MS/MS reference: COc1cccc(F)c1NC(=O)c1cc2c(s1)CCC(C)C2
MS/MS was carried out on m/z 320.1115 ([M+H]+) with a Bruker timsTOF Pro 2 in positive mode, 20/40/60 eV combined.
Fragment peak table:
91.055 ... 3; 109.011 ... 2; 115.055 ... 2; 117.070 ... 4; 137.006 ... 5; 179.053 ... 100; 181.050 ... 6; 320.112 ... 5
